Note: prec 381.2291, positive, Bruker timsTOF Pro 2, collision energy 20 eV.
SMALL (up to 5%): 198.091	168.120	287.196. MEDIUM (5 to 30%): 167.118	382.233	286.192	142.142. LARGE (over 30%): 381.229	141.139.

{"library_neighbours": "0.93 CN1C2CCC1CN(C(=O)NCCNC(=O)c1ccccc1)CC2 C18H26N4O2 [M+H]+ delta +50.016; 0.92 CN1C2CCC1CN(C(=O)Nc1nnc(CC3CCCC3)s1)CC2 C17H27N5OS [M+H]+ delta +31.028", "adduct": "[M+H]+", "neutral_mass": "380.2212", "candidate_formulas": "C22H28N4O2 (+1.6 ppm), C20H38Cl2O2 (-8.1 ppm), C12H32N10S2 (-9.1 ppm); 43 CHNOPSFCl formulas within 10 ppm", "formula": "C22H28N4O2", "fragments": "286.192 C17H24N3O+; 167.118 C9H15N2O+; 141.139 C8H17N2+", "smiles": "CN1C2CCC1CN(C(=O)NCc1ccc(Cn3ccccc3=O)cc1)CC2"}
